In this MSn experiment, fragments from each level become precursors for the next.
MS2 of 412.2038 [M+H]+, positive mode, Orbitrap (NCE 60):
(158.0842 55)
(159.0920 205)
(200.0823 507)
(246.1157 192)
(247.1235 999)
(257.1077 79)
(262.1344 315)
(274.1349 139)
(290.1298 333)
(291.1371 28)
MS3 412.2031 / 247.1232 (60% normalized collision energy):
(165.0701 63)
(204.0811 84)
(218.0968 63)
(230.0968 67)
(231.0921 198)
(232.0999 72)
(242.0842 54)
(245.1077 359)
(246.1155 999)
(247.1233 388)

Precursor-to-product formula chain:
C26H26N3O2+, minus C9H11NO2 gives C17H15N2+
Molecular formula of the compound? C26H25N3O2. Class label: Quinolines and derivatives / Aminoquinolines and derivatives. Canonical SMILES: CCc1ccc(OCc2ccccc2C(=O)Nc2ccc3nc(C)cc(N)c3c2)cc1.
